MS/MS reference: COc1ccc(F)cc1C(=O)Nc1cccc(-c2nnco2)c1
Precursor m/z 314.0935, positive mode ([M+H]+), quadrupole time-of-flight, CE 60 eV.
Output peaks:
mz,intensity,formula
74.015,52,
75.023,172,C6H3+
77.039,142,C6H5+
81.014,51,C5H2F+
82.021,155,C5H3F+
95.029,960,C6H4F+
97.045,150,C6H6F+
110.016,999,
123.035,24,
125.040,30,C7H6FO+
138.012,248,
153.035,753,C8H6FO2+
CCS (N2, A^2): 174.6
